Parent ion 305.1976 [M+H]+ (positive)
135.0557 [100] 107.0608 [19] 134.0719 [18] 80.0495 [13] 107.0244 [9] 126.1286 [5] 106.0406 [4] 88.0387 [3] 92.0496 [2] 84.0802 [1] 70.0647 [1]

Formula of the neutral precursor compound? C16H24N4O2
Putative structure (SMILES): CC(C)CC1C(=O)NCCCN1C(=O)c1c[nH]c(C2CC2)n1
MS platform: Bruker timsTOF Pro 2
Which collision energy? 60 eV
CCS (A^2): 172.5
